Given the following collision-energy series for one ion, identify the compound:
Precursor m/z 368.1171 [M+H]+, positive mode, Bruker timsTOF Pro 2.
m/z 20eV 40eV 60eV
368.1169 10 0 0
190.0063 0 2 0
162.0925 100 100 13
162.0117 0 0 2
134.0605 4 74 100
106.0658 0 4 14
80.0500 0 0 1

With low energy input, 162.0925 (C10H12NO+) is the prominent product ion; with high energy input, 134.0605 (C8H8NO+) is.
FRAGMENTS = 162.0925 C10H12NO+; 134.0605 C8H8NO+; 106.0658 C7H8N+
FORMULA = C20H18ClN3O2
SMILES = C1CCC(NC(=O)c2ccc(Cl)c3ncccc23)C(c2ccncc2)O1
